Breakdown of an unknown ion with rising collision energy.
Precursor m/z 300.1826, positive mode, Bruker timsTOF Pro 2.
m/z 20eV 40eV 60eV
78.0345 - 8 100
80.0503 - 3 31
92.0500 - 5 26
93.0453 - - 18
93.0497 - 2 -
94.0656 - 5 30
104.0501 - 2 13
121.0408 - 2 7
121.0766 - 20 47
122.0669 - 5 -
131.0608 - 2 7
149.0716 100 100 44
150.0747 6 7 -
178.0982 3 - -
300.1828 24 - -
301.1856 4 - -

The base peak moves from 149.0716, C8H9N2O+, at the lowest energy to 78.0345, C5H4N+, at the highest.
Q: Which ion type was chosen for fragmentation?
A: [M+H]+
Q: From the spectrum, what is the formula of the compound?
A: C16H21N5O
Q: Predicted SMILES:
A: CN(C)c1ncccc1C(=O)N1CCCC(n2cccn2)C1
